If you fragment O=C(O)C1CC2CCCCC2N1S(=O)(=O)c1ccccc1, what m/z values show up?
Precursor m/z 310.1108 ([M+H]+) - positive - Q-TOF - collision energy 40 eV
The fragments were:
Product m/z  Int.
77.039       100
79.054       36
80.050       3
81.070       40
91.054       5
95.086       4
105.070      3
107.086      23
117.070      4
122.097      7
123.104      6
124.112      11
135.081      8
141.001      51
142.999      4
159.012      4
170.028      8
184.044      6
264.106      10
CCS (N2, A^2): 161.1
